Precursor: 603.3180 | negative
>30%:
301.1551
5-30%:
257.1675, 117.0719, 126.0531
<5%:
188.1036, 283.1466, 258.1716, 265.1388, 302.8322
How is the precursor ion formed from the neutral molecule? [2M-H]-. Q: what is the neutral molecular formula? C17H22N2O3. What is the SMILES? O=C(CN1CCCC1C(=O)O)NCC1(c2ccccc2)CC1. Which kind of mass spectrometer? Bruker timsTOF Pro 2. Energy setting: 60 eV. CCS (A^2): 242.1.
